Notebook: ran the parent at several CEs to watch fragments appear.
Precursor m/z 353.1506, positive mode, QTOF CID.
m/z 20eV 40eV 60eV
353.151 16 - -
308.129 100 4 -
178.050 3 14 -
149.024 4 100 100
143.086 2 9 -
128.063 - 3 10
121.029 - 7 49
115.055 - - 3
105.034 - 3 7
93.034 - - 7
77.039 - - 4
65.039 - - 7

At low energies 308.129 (C19H18NO3+) dominates the spectrum; 149.024 (C8H5O3+) does so at high energies.
Precursor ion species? [M+H]+. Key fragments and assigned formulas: 308.129 C19H18NO3+, 178.050 C9H8NO3+, 149.024 C8H5O3+, 121.029 C7H5O2+. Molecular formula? C20H20N2O4. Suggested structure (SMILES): C(N)(=O)C1(c2ccccc2)CCN(C(=O)c2ccc(C(=O)O)cc2)CC1. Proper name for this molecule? 4-(4-carbamoyl-4-phenylpiperidine-1-carbonyl)benzoic acid.
